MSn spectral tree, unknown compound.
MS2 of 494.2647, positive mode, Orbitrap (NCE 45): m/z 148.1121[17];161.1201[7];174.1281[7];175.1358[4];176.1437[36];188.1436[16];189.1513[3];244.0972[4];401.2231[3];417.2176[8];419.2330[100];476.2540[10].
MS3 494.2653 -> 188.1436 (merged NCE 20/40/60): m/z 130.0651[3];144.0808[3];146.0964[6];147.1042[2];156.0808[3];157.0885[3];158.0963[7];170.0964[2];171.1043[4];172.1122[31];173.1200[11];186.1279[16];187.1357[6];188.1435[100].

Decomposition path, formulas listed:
C28H36N3O5+ -(C15H18N2O5)-> C13H18N+
ADDUCT: [M+H]+
FORMULA: C28H35N3O5
CLASS: Azaspirodecane derivatives
SMILES: CN1C(=O)C23CC4C1(CN2CCC3(C)O)CC1(C(=O)Nc2c1ccc1c2OC=CC(C)(C)O1)C4(C)C
NAME: Paraherquamide
